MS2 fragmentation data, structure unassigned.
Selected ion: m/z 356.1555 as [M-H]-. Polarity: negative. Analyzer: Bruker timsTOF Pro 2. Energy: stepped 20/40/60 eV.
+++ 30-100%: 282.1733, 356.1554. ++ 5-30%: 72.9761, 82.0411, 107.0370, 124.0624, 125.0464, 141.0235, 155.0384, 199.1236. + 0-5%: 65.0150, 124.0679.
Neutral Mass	357.1623
Precursor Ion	C18H22N5OS-
Fragments	155.0384 C5H7N4S-, 141.0235 C4H5N4S-, 72.9761 C2HOS-
Formula	C18H23N5OS
Rdbe	10
Groups	amide; aniline nitrogen; thioether; benzene ring; pyrimidine
Smiles	CC(NC(=O)CSc1nc(N)cc(N)n1)c1ccc2c(c1)CCCC2
Name	2-[(4,6-diaminopyrimidin-2-yl)sulfanyl]-N-[1-(5,6,7,8-tetrahydronaphthalen-2-yl)ethyl]acetamide
